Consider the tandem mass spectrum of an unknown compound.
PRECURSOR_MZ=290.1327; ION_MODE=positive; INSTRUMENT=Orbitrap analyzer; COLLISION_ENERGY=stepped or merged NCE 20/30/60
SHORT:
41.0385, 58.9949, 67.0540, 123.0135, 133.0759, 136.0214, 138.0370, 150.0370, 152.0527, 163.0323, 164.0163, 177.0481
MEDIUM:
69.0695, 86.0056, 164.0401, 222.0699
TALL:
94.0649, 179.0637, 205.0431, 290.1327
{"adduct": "[M+H]+", "neutral_mass": "289.1249", "precursor_ion": "C15H20N3OS+", "fragments": "205.0431 C10H9N2OS+, 179.0637 C9H11N2S+, 94.0649 C6H8N+", "formula": "C15H19N3OS", "rdbe": "8", "groups": "amide; thiazole", "smiles": "Cc1cc(C(=O)NC2(C)CCC2)c(C)n1-c1nccs1"}
